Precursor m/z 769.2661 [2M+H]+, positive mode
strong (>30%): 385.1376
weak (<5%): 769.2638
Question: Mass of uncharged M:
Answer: 384.1297
Question: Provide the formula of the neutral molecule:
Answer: C18H19F3N2O4
Question: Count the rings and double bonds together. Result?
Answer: 9
Question: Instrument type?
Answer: Bruker timsTOF Pro 2
Question: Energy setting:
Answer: 20 eV
Question: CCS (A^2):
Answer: 276.8
